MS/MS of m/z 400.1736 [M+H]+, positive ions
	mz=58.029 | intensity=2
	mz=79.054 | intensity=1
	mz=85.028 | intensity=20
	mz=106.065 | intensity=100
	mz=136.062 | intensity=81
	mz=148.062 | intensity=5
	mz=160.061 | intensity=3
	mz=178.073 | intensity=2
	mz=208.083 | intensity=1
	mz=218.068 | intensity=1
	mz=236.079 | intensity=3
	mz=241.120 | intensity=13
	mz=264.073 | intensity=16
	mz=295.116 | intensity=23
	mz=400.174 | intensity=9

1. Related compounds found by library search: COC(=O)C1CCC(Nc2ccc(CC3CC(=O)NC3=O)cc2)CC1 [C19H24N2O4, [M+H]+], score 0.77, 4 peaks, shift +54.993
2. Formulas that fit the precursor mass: C15H22FN7O5 (-0.8 ppm), C18H21N7O4 (+2.1 ppm), C14H29N3O8S (-3.0 ppm); 48 CHNOPSFCl formulas within 5 ppm
3. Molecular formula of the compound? C18H21N7O4
4. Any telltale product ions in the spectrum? 136.062 = protonated adenine
5. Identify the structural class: Nucleosides, nucleotides, and analogues > Purine nucleosides
6. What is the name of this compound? Ab-meca
7. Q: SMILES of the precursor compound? CNC(=O)C1OC(n2cnc3c(NCc4ccc(N)cc4)ncnc32)C(O)C1O
8. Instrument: Orbitrap ID-X
9. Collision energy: stepped or merged NCE 20/30/60
